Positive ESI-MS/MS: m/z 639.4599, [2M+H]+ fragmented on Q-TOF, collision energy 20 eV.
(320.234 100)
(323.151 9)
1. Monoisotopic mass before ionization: 319.2260
2. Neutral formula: C18H29N3O2
3. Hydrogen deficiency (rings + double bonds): 6
